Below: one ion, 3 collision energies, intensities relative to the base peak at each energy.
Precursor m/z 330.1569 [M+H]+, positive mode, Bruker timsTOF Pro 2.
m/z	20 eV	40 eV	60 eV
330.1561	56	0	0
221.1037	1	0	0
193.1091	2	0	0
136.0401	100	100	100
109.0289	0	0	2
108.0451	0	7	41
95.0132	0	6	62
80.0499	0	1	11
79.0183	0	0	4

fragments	136.0401 C7H6NO2+; 108.0451 C6H6NO+; 80.0499 C5H6N+
formula	C16H19N5O3
smiles	COc1ccnc(N2CCN(C(=O)c3ccc(=O)n(C)c3)CC2)n1
